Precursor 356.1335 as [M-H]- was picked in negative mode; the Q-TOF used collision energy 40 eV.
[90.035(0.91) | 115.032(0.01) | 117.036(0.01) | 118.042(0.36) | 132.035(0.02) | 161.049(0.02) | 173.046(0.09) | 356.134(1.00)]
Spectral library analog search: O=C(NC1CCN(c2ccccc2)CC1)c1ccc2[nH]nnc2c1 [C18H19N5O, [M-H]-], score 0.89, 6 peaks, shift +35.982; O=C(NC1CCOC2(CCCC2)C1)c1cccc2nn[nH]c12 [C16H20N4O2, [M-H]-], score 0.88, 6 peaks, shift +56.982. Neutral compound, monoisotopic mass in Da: 357.1401. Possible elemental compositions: C12H25ClFN5O2S (+1.7 ppm), C18H17F2N5O (+1.8 ppm), C12H27N3O5S2 (+4.4 ppm), C13H17F6N5 (+5.5 ppm); 66 CHNOPSFCl formulas within 10 ppm. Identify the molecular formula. C18H17F2N5O. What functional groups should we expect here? amide; aniline nitrogen; benzene ring; pyrrolidine; aryl fluoride. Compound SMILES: O=C(NCC1CCN(c2ccc(F)c(F)c2)C1)c1ccc2[nH]nnc2c1.
